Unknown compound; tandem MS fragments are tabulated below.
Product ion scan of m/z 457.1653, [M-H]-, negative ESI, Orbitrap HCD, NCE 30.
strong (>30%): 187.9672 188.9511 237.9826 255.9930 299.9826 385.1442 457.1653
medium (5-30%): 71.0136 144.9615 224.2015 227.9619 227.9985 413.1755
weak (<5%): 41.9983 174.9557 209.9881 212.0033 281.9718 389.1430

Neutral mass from [M-H]-: 457.1653 + 1.0073 = 458.1726 Da.
Even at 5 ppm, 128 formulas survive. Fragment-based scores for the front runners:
C15H27N10O3PS 0.0 ppm, 75%
C16H27ClN10O2S -0.4 ppm, 71%
C13H30N8O6S2 -0.9 ppm, 69%
C22H32Cl2N2O4 -2.9 ppm, 97%
We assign C22H32Cl2N2O4, which fits the MS/MS peaks best (-2.9 ppm; RDBE = 7).
Sub-formulas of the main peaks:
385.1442 C19H27Cl2N2O2-, loss of C3H4O2
299.9826 C12H8Cl2NO4-, loss of C10H23N
255.9930 C11H8Cl2NO2-, loss of C11H23NO2
237.9826 C11H6Cl2NO-, loss of C11H25NO3
227.9619 C9H4Cl2NO2-, loss of C13H27NO2
187.9672 C7H4Cl2NO-, loss of C15H27NO3
71.0136 C3H3O2-, loss of C19H28Cl2N2O2
Explained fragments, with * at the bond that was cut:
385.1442 *C(NC(=O)c1ccc(Cl)c(Cl)c1)C(=O)N(CCCCC)CCCCC
299.9826 *C(=O)C(CCC(=O)O)NC(=O)c1ccc(Cl)c(Cl)c1
227.9619 *C(=O)C(*)NC(=O)c1ccc(Cl)c(Cl)c1
187.9672 *NC(=O)c1ccc(Cl)c(Cl)c1
Compound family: Carboxylic acids and derivatives / Amino acids, peptides, and analogues
The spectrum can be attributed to Lorglumide, C22H32Cl2N2O4, CCCCCN(CCCCC)C(=O)C(CCC(=O)O)NC(=O)c1ccc(Cl)c(Cl)c1.
